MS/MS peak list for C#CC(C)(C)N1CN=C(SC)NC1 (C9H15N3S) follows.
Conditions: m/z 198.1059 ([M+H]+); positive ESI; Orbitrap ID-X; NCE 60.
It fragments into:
• 46.995   3
• 61.010   100
• 65.038   2
• 67.054   5
• 74.006   49
